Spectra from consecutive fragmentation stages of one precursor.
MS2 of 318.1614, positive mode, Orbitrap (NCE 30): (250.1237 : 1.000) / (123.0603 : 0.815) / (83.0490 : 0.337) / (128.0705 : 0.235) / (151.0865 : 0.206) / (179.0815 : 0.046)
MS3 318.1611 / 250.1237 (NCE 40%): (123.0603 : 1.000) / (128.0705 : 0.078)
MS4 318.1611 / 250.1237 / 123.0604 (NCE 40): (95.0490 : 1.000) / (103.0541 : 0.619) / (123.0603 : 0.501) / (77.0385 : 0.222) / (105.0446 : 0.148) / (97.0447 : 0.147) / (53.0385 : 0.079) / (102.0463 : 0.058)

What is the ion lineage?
C17H21FN3O2+, minus C3H4N2 gives C14H17FNO2+, minus C6H9NO2 gives C8H8F+
Adduct: [M+H]+
Formula: C17H20FN3O2
Smiles: Cc1ccc(CNC(=O)C2OCCC2Cn2cccn2)cc1F
